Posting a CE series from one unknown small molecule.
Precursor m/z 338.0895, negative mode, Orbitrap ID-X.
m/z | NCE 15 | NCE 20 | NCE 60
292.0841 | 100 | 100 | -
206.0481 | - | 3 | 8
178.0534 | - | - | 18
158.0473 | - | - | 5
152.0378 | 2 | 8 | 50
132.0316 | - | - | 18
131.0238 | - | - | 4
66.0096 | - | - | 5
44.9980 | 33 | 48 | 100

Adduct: [M+HCOO]-
Formula: C12H12FN5O3
Smiles: C#CC1(CO)OC(n2cnc3c(N)nc(F)nc32)CC1O
Name: Islatravir
